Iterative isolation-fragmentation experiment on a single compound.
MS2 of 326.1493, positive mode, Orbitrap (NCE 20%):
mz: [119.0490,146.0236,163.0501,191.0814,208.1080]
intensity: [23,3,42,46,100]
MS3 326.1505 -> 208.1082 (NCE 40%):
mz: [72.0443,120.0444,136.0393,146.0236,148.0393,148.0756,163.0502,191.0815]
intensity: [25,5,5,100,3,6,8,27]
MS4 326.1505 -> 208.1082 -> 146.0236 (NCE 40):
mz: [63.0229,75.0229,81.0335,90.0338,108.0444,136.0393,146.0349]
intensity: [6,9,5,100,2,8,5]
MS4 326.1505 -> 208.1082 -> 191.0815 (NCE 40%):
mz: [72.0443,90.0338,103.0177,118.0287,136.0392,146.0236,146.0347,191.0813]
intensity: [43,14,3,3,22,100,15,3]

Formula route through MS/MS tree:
C18H20N3O3+ -(C8H6O)-> C10H14N3O2+ -(C2H10N2)-> C8H4NO2+
C18H20N3O3+ -(C8H6O)-> C10H14N3O2+ -(H3N)-> C10H11N2O2+
Question: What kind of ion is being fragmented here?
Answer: [M+H]+
Question: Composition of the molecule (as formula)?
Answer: C18H19N3O3
Question: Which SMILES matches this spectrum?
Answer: CN(C)C(=O)c1cccc(NC(=O)NC2COc3ccccc32)c1
